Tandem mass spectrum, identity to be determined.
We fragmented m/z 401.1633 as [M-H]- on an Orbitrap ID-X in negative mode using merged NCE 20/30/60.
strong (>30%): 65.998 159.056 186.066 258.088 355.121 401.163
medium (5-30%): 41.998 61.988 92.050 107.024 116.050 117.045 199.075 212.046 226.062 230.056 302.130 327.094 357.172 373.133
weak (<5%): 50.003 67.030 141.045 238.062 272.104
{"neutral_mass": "402.1692", "precursor_ion": "C23H21N4O3-", "fragments": "258.088 C13H12N3O3-; 230.056 C11H8N3O3-; 226.062 C12H8N3O2-; 212.046 C11H6N3O2-; 199.075 C11H9N3O-; 186.066 C10H8N3O-; 116.050 C8H6N-; 41.998 CNO-", "formula": "C23H22N4O3", "rdbe": "15", "smiles": "CCOC(=O)c1nn(-c2ccccc2)c(=O)cc1NCCc1c[nH]c2ccccc12"}
